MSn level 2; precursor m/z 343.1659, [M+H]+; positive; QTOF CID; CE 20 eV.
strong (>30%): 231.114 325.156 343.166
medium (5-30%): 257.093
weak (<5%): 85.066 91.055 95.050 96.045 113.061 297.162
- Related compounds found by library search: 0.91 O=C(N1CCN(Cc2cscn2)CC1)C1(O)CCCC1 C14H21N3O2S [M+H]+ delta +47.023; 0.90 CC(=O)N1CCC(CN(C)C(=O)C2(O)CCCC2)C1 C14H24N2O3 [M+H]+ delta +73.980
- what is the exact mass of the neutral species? 342.1580
- Possible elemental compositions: C19H22N2O4 (+1.9 ppm), C20H18N6 (-2.0 ppm), C17H21F3N2O2 (+9.1 ppm), C16H32ClFS2 (-9.3 ppm); 56 CHNOPSFCl formulas within 10 ppm
- Candidate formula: C19H22N2O4
- Give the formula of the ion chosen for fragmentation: C19H23N2O4+
- Present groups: amide; imide; alcohol; benzene ring; pyrrolidine
- Compound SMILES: O=C1C2CN(C(=O)C3(CO)CCC3)CC2C(=O)N1Cc1ccccc1
- Chemical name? (3aR,6aS)-2-benzyl-5-[1-(hydroxymethyl)cyclobutanecarbonyl]-octahydropyrrolo[3,4-c]pyrrole-1,3-dione
